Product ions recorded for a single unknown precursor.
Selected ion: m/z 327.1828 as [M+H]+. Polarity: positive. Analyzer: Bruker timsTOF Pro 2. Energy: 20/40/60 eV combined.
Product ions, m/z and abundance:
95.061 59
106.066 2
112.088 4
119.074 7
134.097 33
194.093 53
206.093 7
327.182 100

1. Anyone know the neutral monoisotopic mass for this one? 326.1743
2. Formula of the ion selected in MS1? C18H23N4O2+
3. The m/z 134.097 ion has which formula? C9H12N+
4. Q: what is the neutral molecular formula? C18H22N4O2
5. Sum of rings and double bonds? 10
6. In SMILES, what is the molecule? CCc1ccc(N2CC(C(=O)NCCc3ncc[nH]3)CC2=O)cc1
